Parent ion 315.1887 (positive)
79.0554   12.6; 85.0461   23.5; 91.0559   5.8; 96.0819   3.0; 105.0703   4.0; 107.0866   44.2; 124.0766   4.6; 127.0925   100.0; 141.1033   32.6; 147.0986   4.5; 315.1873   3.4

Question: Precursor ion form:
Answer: [M+H]+
Question: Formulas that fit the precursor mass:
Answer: C16H24F2N2O2 (+2.7 ppm), C10H26N4O7 (+4.1 ppm), C10H27ClN6O3 (-6.0 ppm); 23 CHNOPSFCl formulas within 10 ppm
Question: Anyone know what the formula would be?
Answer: C16H24F2N2O2
Question: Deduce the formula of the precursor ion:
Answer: C16H25F2N2O2+
Question: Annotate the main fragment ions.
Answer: 147.0986 C8H13F2+; 141.1033 C7H13N2O+; 127.0925 C8H12F+; 105.0703 C8H9+; 96.0819 C6H10N+; 85.0461 C5H6F+
Question: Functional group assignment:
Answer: amide; lactam; piperidine
Question: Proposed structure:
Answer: CCC1(C(=O)N2CCCC3C(=O)NCC32)CCC(F)(F)CC1
Question: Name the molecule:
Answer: (4aR,7aS)-1-(1-ethyl-4,4-difluorocyclohexanecarbonyl)-octahydro-1H-pyrrolo[3,4-b]pyridin-5-one
Question: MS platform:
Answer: Bruker timsTOF Pro 2
Question: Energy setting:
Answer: 40 eV
Question: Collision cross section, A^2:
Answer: 170.2
